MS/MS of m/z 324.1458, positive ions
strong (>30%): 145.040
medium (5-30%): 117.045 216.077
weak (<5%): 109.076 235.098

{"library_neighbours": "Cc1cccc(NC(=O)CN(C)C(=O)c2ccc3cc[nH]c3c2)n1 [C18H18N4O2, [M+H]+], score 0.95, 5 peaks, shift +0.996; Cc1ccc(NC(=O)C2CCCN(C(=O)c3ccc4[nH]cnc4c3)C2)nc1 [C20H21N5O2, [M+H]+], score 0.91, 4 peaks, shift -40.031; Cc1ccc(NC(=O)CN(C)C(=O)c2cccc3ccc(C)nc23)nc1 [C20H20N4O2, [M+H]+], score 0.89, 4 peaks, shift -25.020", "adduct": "[M+H]+", "formula": "C17H17N5O2", "precursor_ion": "C17H18N5O2+", "fragments": "216.077 C11H10N3O2+; 145.040 C8H5N2O+; 117.045 C7H5N2+; 109.076 C6H9N2+", "smiles": "Cc1ccc(NC(=O)CN(C)C(=O)c2ccc3[nH]cnc3c2)nc1", "name": "2-[1-(1H-1,3-benzodiazol-5-yl)-N-methylformamido]-N-(5-methylpyridin-2-yl)acetamide", "instrument": "Bruker timsTOF Pro 2", "collision_energy": "40 eV", "ccs": "181.3"}
